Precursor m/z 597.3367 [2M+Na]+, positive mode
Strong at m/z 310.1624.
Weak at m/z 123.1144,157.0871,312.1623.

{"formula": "C14H25NO5", "smiles": "COCC1(C(=O)N2CC(OC)C(OC)C2)CCOCC1", "name": "(3R,4S)-3,4-dimethoxy-1-[4-(methoxymethyl)oxane-4-carbonyl]pyrrolidine", "instrument": "Bruker timsTOF Pro 2", "collision_energy": "stepped 20/40/60 eV", "ccs": "234.9"}
